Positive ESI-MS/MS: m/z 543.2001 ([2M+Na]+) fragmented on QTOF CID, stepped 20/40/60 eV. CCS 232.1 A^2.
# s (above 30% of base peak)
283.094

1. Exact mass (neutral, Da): 260.1049
2. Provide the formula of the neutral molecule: C15H16O4
3. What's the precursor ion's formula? C30H32NaO8+
